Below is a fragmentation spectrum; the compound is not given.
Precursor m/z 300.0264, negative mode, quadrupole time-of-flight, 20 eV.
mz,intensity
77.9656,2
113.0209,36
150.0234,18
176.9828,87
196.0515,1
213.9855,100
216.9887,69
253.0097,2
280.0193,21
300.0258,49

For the [M-H]- case the neutral comes to 300.0264 + 1.0073 = 301.0337 Da.
Formula: C11H9F2N3O3S, +1.4 ppm, RDBE 8 (one of 60 candidates at 10 ppm).
Can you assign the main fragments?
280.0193 C11H7FN3O3S-, loss of hydrogen fluoride (FH)
176.9828 C6H3F2O2S-, loss of C5H5N3O
113.0209 C6H3F2-, loss of C5H5N3O3S
Here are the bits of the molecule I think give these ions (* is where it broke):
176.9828 *S(=O)(=O)c1cccc(F)c1F
113.0209 *c1cccc(F)c1F
We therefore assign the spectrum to O=S(=O)(Nc1nnc(C2CC2)o1)c1cccc(F)c1F, a compound of formula C11H9F2N3O3S.
